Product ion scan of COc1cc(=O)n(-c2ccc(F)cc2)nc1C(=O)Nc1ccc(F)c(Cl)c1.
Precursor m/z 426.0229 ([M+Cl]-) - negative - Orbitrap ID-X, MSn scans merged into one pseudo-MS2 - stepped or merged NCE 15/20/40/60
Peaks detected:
40.019 / 15
41.998 / 3 CNO-
50.003 / 100
52.019 / 5
65.998 / 10
82.030 / 15
110.041 / 7 C6H5FN-
134.041 / 14
135.036 / 7
136.020 / 6 C7H3FNO-
192.047 / 6
205.042 / 10 C10H6FN2O2-
219.057 / 43
376.030 / 31 C17H9ClF2N3O3-
390.045 / 75 C18H11ClF2N3O3-
